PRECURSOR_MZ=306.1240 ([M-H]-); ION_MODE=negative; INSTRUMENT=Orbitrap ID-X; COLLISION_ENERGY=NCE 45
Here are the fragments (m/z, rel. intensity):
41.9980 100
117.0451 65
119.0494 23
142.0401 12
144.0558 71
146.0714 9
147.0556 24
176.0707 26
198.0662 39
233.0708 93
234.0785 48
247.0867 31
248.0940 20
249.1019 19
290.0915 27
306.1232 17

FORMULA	C18H17N3O2
PRECURSOR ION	C18H16N3O2-
DIAGNOSTIC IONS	41.9980 = cyanate
CLASS	Benzodiazepines
SMILES	O(C)c1ccc(C2Nc3ccccc3NC3=C2C(=O)NC3)cc1
